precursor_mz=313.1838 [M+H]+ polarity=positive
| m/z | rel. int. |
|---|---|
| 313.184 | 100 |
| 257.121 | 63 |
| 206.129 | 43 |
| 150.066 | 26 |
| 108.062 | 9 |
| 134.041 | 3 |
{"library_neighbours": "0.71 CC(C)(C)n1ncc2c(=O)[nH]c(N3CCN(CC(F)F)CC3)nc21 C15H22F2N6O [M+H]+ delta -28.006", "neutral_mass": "312.1762", "candidate_formulas": "C15H22F2N4O (+1.1 ppm), C12H23F3N4O2 (-2.5 ppm), C15H30F2S2 (+2.6 ppm); 13 CHNOPSFCl formulas within 5 ppm", "formula": "C15H22F2N4O", "precursor_ion": "C15H23F2N4O+", "fragments": "257.121 C11H15F2N4O+, 206.129 C11H16N3O+, 150.066 C7H8N3O+, 108.062 C4H8F2N+", "smiles": "CCC(C)n1ncc(NC(=O)N2CCC(F)(F)C2)c1C1CC1", "name": "N-[1-(butan-2-yl)-5-cyclopropyl-1H-pyrazol-4-yl]-3,3-difluoropyrrolidine-1-carboxamide", "instrument": "Orbitrap ID-X", "collision_energy": "20% (normalized)"}
